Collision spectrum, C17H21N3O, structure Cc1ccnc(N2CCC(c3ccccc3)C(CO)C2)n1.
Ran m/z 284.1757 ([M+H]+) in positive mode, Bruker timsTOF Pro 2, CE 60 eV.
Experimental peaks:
Ion m/z:
80.0499 91.0547 93.0451 94.0656 95.0607 109.0763 115.0546 117.0700 122.0716 128.0623 129.0697 134.0718 136.0872 146.0721 147.0793 162.1029
relative abundance:
297 706 1000 137 248 146 598 228 572 362 217 148 636 166 208 161
annotation:
[C5H6N+] [C7H7+] [C5H5N2+] [C6H8N+] [C5H7N2+] - [C9H7+] [C9H9+] [C6H8N3+] [C10H8+] [C10H9+] [C7H8N3+] [C7H10N3+] [C8H8N3+] [C10H11O+] [C9H12N3+]
CCS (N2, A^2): 167.4
